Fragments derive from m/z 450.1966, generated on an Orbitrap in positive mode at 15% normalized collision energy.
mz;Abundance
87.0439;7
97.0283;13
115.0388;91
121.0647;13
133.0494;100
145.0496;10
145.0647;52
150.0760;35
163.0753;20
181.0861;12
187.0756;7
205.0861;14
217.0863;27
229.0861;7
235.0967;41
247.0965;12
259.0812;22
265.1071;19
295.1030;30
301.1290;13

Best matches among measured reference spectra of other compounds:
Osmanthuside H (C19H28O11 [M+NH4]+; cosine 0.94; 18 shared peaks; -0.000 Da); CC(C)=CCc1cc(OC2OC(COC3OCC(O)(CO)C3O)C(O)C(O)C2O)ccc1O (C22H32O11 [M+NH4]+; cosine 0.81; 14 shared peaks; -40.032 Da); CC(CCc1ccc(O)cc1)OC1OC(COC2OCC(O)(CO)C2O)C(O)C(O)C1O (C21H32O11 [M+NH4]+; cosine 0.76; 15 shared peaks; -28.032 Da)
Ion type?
[M+NH4]+
What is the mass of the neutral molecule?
432.1632
Formula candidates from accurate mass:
C19H28O11 (-0.9 ppm), C14H31ClFN6O2PS (-2.7 ppm), C18H31F3O4S2 (+2.7 ppm), C16H34ClN2O5PS (+3.0 ppm), C26H22F2N2O2 (-5.0 ppm); 95 CHNOPSFCl formulas within 5 ppm
Which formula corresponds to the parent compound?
C19H28O11
RDBE:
6
What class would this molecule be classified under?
Carbohydrates and carbohydrate conjugates
NP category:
Shikimates and Phenylpropanoids / Phenylethanoids (C6-C2) / Phenylethanoids
Translate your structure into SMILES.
OCC1OC(OCCc2ccc(O)cc2)C(OC2OCC(O)(CO)C2O)C(O)C1O
What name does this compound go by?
Darendoside A
What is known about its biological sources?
Scutellaria orientalis, Ajuga decumbens
